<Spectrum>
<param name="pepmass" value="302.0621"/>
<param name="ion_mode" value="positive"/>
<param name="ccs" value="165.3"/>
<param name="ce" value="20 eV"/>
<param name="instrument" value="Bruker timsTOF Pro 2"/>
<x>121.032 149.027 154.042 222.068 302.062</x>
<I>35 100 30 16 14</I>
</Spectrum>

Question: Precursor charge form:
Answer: [M+H]+
Question: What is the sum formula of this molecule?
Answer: C13H16ClNO3S
Question: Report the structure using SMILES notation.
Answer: CS(=O)(=O)CCCC(=O)N1CCc2c(Cl)cccc21
Question: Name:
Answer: 1-(4-chloro-2,3-dihydro-1H-indol-1-yl)-4-methanesulfonylbutan-1-one
